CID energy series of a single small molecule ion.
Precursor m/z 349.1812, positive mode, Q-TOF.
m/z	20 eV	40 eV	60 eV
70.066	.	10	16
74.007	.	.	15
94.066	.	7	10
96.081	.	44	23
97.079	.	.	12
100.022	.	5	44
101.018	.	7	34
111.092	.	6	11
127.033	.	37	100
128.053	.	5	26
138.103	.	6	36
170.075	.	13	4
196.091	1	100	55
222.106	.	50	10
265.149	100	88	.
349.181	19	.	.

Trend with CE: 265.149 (C13H21N4S+) dominant early, 127.033 (C5H7N2S+) dominant late.
ADDUCT	[M+H]+
FORMULA	C16H24N6OS
SMILES	Cc1noc(C(C)N2CCN(c3nc(C4CCCC4)ns3)CC2)n1
